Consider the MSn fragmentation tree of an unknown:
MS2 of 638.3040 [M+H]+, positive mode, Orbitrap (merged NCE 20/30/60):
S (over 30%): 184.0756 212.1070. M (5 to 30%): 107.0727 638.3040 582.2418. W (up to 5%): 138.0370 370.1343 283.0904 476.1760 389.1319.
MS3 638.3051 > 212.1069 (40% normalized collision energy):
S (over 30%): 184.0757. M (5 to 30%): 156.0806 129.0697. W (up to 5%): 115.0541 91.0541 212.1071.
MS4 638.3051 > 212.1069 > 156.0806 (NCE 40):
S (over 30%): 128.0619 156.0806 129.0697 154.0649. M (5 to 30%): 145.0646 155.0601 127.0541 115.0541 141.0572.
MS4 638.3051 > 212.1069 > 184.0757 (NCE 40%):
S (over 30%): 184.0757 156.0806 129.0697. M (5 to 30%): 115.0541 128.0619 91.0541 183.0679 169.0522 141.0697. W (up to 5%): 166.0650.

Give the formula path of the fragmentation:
C38H44N3O4S+ -(C24H30N2O3S)-> C14H14NO+ -(C3H4O)-> C11H10N+
C38H44N3O4S+ -(C24H30N2O3S)-> C14H14NO+ -(C2H4)-> C12H10NO+
1. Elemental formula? C38H43N3O4S
2. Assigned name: Fiboflapon
3. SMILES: CCOc1ccc(-c2ccc(Cn3c(CC(C)(C)C(=O)O)c(SC(C)(C)C)c4cc(OCc5ccc(C)cn5)ccc43)cc2)cn1
